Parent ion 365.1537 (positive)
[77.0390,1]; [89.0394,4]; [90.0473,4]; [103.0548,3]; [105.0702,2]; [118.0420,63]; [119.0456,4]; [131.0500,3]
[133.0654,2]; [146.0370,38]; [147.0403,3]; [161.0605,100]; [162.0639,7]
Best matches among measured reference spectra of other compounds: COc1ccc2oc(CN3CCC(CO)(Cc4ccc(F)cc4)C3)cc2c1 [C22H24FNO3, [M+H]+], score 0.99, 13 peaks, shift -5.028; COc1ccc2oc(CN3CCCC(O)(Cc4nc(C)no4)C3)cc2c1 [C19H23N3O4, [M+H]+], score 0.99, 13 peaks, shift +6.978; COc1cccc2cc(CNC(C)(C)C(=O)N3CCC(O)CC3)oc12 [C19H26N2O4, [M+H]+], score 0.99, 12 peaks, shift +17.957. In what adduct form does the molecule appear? [M+H]+. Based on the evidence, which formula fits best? C18H24N2O4S. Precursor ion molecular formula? C18H25N2O4S+. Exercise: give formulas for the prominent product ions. 161.0605 C10H9O2+, 146.0370 C9H6O2+, 118.0420 C8H6O+. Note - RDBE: 8. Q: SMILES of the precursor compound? COc1ccc2oc(CN3CCCN(S(=O)(=O)C4CC4)CC3)cc2c1. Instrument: Bruker timsTOF Pro 2. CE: 60 eV. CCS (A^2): 186.3.
